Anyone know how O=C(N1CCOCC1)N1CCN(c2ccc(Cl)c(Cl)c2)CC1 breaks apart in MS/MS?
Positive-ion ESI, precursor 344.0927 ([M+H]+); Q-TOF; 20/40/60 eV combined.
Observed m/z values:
344.0934 [38] C15H20Cl2N3O2+
257.0251 [45] C11H11Cl2N2O+
215.0140 [3] C9H9Cl2N2+
166.0427 [9] C9H9ClN+
114.0556 [100] C5H8NO2+
70.0289 [38] C3H4NO+
